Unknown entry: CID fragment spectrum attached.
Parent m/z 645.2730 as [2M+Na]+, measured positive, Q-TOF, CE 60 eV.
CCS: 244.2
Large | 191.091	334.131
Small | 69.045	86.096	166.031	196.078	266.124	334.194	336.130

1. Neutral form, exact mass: 311.1416
2. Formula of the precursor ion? C26H42N10NaO4S2+
3. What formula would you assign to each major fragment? 334.131 C13H21N5NaO2S+; 191.091 C7H12N4NaO+
4. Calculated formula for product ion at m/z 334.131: C13H21N5NaO2S+
5. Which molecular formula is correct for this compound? C13H21N5O2S
6. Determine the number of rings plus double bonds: 6
7. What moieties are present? urea, thioether, morpholine
8. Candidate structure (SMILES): Cn1cnnc1C1CN(C(=O)NCC2CCCS2)CCO1
